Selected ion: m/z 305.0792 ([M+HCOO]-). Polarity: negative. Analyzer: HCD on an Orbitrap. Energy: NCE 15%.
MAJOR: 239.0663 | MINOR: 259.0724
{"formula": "C10H13FN2O5", "precursor_ion": "C11H14FN2O7-", "fragments": "259.0724 C10H12FN2O5-, 239.0663 C10H11N2O5-", "groups": "alcohol; pyrimidine", "smiles": "CC1(F)C(O)C(CO)OC1n1ccc(=O)[nH]c1=O"}
